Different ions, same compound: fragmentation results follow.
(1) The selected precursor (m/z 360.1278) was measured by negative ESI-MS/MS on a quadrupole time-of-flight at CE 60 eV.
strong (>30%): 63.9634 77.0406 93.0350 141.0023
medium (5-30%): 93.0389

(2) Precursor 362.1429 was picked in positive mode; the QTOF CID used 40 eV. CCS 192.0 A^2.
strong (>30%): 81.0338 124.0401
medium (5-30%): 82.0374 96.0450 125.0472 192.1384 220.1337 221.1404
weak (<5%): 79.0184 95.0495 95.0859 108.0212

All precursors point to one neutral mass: 361.1351 from 360.1278 as [M-H]-; 361.1356 from 362.1429 as [M+H]+.
formula: C19H23NO4S
fragments: from the [M-H]- precursor, 141.0023 C6H5O2S-, 93.0350 C6H5O-, 77.0406 C6H5-, 63.9634 O2S-
smiles: O=C(NC1CCCCCC1)c1ccc(CS(=O)(=O)c2ccccc2)o1
